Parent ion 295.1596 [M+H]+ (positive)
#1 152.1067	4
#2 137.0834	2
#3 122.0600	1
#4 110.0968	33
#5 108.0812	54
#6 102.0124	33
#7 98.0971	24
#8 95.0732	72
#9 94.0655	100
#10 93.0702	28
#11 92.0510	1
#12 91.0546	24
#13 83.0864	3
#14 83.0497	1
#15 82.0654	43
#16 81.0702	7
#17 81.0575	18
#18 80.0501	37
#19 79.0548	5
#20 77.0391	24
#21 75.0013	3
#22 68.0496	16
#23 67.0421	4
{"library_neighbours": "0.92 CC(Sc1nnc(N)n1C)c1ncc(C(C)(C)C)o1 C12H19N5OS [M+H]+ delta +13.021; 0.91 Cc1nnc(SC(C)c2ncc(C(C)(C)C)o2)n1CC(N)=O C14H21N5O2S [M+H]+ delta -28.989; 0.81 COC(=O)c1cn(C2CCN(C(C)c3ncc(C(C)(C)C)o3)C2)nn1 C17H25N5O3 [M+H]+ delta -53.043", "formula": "C14H22N4OS", "smiles": "CC(Sc1nncn1C(C)C)c1ncc(C(C)(C)C)o1", "instrument": "Bruker timsTOF Pro 2", "collision_energy": "60 eV"}
